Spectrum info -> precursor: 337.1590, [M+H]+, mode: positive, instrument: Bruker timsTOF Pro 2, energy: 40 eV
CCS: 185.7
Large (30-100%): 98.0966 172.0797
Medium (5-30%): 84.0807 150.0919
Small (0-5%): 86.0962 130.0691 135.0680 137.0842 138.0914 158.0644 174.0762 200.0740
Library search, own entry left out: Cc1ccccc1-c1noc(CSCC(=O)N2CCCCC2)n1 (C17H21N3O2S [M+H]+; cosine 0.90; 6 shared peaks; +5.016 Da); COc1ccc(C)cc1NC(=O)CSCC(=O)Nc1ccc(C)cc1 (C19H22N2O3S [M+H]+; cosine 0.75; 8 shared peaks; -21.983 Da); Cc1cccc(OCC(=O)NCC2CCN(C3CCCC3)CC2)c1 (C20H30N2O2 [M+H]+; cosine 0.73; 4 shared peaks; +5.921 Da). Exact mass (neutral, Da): 336.1508. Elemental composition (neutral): C17H24N2O3S. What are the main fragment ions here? 172.0797 C8H14NOS+, 158.0644 C7H12NOS+, 150.0919 C9H12NO+, 98.0966 C6H12N+, 84.0807 C5H10N+. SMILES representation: COc1ccc(C)cc1NC(=O)CSCC(=O)N1CCCCC1.
